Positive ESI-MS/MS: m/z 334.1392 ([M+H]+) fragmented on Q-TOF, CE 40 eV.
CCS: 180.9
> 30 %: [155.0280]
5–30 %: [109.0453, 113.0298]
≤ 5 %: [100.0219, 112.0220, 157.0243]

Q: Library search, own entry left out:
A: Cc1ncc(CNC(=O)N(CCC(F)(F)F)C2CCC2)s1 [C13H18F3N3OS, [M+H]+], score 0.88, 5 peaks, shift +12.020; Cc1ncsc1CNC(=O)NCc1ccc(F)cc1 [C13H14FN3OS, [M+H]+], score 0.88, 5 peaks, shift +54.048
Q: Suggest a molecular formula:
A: C17H20FN3OS
Q: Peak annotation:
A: 155.0280 C6H7N2OS+; 113.0298 C5H7NS+; 109.0453 C7H6F+
Q: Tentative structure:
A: Cc1ncc(CNC(=O)N(Cc2ccccc2F)C2CCC2)s1
